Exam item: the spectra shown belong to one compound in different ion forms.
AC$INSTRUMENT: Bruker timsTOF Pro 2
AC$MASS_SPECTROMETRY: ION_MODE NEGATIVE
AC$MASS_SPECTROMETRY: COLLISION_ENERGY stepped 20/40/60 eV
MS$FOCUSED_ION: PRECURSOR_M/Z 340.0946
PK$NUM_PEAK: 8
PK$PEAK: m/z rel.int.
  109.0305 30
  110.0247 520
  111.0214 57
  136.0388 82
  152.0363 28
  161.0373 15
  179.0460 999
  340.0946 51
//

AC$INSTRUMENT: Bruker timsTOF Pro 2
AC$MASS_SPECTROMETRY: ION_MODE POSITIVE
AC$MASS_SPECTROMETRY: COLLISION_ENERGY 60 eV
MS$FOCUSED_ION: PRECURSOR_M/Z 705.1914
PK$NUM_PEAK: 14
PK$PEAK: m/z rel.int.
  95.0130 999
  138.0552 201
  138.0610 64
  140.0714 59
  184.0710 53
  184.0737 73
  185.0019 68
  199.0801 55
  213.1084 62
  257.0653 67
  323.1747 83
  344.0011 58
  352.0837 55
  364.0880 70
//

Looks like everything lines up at 341.1019 from 340.0946 as [M-H]-, 341.1011 from 705.1914 as [2M+Na]+ neutral.
1. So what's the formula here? C17H15N3O5
2. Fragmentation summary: from the [M-H]- precursor, 136.0388 C7H6NO2-, 110.0247 C5H4NO2-, 109.0305 C6H5O2-
3. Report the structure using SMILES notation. o1nc(-c2ccc(C(=O)OC)cc2)nc1C(C)NC(=O)c1ccoc1
4. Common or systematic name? methyl 4-(5-{1-[(furan-3-yl)formamido]ethyl}-1,2,4-oxadiazol-3-yl)benzoate
